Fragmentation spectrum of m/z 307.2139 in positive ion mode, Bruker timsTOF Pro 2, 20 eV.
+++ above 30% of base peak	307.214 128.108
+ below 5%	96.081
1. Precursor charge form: [M+H]+
2. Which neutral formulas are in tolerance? C15H31ClN2O2 (-2.6 ppm), C16H26N4O2 (+3.4 ppm), C11H27ClN8 (+6.2 ppm); 12 CHNOPSFCl formulas within 10 ppm
3. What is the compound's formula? C16H26N4O2
4. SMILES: COC1CC(CN(C)CC(=O)NCc2cccnc2)N(C)C1
